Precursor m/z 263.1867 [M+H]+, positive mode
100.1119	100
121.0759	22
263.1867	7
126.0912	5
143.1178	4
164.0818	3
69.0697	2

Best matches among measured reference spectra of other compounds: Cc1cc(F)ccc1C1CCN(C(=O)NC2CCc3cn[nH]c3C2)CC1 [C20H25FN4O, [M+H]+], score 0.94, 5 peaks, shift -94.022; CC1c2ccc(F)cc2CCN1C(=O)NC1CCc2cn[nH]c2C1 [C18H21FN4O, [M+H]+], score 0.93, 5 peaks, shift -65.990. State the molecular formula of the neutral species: C14H22N4O. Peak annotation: 143.1178 C7H15N2O+; 126.0912 C7H12NO+; 121.0759 C7H9N2+; 100.1119 C6H14N+. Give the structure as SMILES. CN(C(=O)NC1CCc2cn[nH]c2C1)C1CCCC1. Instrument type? Orbitrap ID-X. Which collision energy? NCE 20%.
